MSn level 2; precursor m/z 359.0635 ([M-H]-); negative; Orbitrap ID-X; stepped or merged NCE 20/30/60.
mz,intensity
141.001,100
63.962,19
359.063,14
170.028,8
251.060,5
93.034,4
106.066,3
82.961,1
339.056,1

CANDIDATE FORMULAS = C13H14F2N4O4S (+1.1 ppm), C10H19Cl2FN6OS (+1.6 ppm), C23H14ClFO (-2.6 ppm); 72 CHNOPSFCl formulas within 5 ppm
FORMULA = C13H14F2N4O4S
FRAGMENTS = 170.028 C7H8NO2S-; 141.001 C6H5O2S-; 63.962 O2S-
SMILES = CN(Cc1ncnn1CC(F)F)S(=O)(=O)c1ccc(C(=O)O)cc1
NAME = 4-({[1-(2,2-difluoroethyl)-1H-1,2,4-triazol-5-yl]methyl}(methyl)sulfamoyl)benzoic acid
